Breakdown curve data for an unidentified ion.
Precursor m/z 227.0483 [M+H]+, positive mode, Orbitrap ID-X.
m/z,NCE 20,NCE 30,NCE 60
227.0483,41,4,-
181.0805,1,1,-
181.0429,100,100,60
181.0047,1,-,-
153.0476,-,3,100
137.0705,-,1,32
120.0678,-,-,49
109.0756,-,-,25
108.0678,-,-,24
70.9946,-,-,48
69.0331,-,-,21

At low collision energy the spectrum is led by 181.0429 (C8H9N2OS+); at high energy, 153.0476 (C7H9N2S+) takes over.
{"fragments": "181.0429 C8H9N2OS+, 153.0476 C7H9N2S+, 69.0331 C4H5O+", "formula": "C9H10N2O3S", "smiles": "O=C(O)Cc1csc(N2CCCC2=O)n1"}
